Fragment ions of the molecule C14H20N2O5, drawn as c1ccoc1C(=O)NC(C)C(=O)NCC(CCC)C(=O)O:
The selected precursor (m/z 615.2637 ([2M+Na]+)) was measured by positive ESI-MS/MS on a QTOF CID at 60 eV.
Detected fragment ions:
{"peak_list": [[319.127,100],[217.060,2],[206.044,3],[193.097,3],[147.065,2],[84.079,4]]}
Ion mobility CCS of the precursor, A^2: 240.1
